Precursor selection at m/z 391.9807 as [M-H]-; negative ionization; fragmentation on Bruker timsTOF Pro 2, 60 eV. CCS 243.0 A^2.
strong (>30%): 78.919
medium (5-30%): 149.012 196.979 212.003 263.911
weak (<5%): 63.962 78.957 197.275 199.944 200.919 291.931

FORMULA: C13H16BrNO6S
FRAGMENTS: 291.931 C8H7BrNO4S-, 212.003 C8H6NO4S-, 78.919 Br-, 63.962 O2S-
DIAGNOSTIC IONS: 78.919 = bromide
SMILES: COc1cc(Br)c(S(=O)(=O)N2CCC(C(=O)O)C2)cc1OC
